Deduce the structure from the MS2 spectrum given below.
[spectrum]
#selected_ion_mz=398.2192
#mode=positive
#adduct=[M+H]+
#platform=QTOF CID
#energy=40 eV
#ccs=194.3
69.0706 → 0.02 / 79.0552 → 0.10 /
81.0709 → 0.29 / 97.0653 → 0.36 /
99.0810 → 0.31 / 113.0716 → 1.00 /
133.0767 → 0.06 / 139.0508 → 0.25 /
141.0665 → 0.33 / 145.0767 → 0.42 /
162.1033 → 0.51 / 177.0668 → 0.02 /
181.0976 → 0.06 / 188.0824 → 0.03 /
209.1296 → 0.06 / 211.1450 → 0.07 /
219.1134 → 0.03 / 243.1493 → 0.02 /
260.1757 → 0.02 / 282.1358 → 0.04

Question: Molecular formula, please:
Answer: C21H27N5O3
Question: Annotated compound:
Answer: N-[2-(1H-indazol-6-yl)ethyl]-1,3-dimethyl-5-[(oxan-2-yl)methoxy]-1H-pyrazole-4-carboxamide
Question: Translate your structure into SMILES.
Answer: Cc1nn(C)c(OCC2CCCCO2)c1C(=O)NCCc1ccc2cn[nH]c2c1
